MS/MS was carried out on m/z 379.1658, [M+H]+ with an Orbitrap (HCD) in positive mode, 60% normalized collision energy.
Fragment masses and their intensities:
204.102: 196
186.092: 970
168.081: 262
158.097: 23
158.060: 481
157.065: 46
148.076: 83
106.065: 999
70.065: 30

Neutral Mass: 378.1580
Precursor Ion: C22H23N2O4+
Fragments: 204.102 C12H14NO2+, 186.092 C12H12NO+, 168.081 C12H10N+, 158.060 C10H8NO+, 157.065 C11H9O+, 148.076 C9H10NO+, 106.065 C7H8N+
Formula: C22H22N2O4
Rdbe: 13
Groups: lactone; amide; benzene ring; piperidine
Smiles: CC(=O)Nc1ccc(CC(=O)N2CCCC3(C2)OC(=O)c2ccccc23)cc1
